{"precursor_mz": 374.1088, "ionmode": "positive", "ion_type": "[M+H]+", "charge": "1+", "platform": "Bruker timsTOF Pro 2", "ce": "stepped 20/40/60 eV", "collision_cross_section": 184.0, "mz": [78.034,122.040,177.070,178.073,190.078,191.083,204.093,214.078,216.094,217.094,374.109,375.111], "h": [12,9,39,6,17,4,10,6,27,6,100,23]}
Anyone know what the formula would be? C17H16FN5O2S
Putative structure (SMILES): O=S(=O)(NC1CCc2nnc(-c3ccc(F)cc3)n2C1)c1cccnc1
Compound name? N-[3-(4-fluorophenyl)-5H,6H,7H,8H-[1,2,4]triazolo[4,3-a]pyridin-6-yl]pyridine-3-sulfonamide
